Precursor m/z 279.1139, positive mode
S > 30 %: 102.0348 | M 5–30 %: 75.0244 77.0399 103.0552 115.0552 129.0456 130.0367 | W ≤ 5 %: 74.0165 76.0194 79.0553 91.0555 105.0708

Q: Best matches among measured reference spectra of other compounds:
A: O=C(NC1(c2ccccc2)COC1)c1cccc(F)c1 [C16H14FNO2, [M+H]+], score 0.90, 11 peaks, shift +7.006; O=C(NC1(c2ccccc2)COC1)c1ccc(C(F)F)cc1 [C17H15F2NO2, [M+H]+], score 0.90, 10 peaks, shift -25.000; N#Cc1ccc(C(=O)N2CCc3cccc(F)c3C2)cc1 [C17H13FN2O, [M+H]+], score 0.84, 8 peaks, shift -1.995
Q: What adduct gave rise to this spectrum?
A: [M+H]+
Q: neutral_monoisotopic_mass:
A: 278.1055
Q: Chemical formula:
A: C17H14N2O2
Q: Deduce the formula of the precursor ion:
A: C17H15N2O2+
Q: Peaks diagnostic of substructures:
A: 77.0399 = phenyl
Q: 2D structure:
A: N#Cc1ccc(C(=O)NC2(c3ccccc3)COC2)cc1
Q: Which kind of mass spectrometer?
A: Bruker timsTOF Pro 2
Q: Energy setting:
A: 60 eV
Q: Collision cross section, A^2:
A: 169.0
